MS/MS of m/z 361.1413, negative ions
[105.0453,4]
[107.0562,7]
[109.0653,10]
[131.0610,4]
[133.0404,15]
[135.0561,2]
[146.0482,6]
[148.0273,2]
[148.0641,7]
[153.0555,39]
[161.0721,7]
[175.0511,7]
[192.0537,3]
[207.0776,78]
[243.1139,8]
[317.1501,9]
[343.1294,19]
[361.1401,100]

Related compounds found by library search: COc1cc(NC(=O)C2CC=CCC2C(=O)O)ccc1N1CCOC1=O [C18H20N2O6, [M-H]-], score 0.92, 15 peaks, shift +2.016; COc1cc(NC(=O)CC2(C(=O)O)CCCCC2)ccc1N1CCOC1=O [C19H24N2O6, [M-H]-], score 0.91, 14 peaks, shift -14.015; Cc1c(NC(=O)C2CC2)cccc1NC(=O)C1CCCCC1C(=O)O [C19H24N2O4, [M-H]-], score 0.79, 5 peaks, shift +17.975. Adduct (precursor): [M-H]-. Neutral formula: C18H22N2O6. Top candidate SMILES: COc1cc(NC(=O)CC2(C(=O)O)CCCC2)ccc1N1CCOC1=O. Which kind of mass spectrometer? Bruker timsTOF Pro 2. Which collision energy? stepped 20/40/60 eV. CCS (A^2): 194.8.
